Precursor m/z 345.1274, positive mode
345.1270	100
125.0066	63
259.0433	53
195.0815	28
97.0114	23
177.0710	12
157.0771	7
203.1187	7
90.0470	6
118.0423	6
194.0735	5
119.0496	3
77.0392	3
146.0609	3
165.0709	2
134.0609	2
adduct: [M+H]+
formula: C18H20N2O3S
precursor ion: C18H21N2O3S+
fragments: 259.0433 C14H11O3S+, 203.1187 C12H15N2O+, 157.0771 C10H9N2+, 125.0066 C6H5OS+, 97.0114 C5H5S+
smiles: NC1CCN(C(=O)c2ccccc2CS(=O)(=O)c2ccccc2)C1
instrument: Bruker timsTOF Pro 2
collision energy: stepped 20/40/60 eV
ccs: 176.8
